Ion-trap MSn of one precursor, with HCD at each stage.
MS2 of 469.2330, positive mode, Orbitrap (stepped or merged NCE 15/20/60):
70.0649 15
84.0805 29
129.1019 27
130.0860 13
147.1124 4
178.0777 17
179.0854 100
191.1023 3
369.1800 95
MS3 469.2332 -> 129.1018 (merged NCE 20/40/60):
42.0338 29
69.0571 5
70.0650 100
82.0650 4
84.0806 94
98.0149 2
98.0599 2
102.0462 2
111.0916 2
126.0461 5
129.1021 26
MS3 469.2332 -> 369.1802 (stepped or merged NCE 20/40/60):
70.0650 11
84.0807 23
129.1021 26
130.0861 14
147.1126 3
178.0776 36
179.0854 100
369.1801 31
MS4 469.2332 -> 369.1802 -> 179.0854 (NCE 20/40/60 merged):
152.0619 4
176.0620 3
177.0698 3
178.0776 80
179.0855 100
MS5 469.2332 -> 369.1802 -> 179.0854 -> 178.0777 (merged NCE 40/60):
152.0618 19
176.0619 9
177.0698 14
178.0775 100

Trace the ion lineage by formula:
C26H33N2O6+ -(C20H20O5)-> C6H13N2O+
C26H33N2O6+ -(C5H8O2)-> C21H25N2O4+ -(C7H14N2O4)-> C14H11+ -(H)-> C14H10+
1. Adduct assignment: [M+H]+
2. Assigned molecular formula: C26H32N2O6
3. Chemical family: Benzenoids / Fluorenes
4. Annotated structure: C(CNC(=O)OC(C)(C)C)CC(C(=O)O)N(C)C(=O)OCC1c2ccccc2-c2ccccc21
5. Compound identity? Fmoc-N-Me-Orn(Boc)-OH
